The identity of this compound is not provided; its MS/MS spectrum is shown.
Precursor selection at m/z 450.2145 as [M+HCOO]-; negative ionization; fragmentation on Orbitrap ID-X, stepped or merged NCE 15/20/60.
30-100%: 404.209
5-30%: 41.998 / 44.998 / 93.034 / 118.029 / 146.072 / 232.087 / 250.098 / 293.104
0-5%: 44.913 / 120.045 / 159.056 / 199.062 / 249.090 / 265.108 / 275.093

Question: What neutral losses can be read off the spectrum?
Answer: CH2O2 (formic acid from the adduct) to 404.209
Question: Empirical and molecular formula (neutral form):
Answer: C23H27N5O2
Question: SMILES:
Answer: Cc1cc(C(=O)NC2CC3(CCN(C)CC3)Oc3ccccc32)c2c(C)[nH]nc2n1
